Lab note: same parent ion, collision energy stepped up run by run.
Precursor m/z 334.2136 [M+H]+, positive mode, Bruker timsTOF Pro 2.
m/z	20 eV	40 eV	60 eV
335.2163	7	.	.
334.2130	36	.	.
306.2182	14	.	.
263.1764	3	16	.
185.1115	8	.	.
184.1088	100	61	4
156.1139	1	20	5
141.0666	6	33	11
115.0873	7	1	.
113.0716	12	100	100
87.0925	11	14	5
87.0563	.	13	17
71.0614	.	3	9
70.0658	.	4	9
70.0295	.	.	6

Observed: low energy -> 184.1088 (C8H14N3O2+) base peak; high energy -> 113.0716 (C5H9N2O+) base peak.
{"formula": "C18H27N3O3", "smiles": "CC1C(=O)NCCN1C(=O)NCCOc1cccc(C(C)(C)C)c1"}
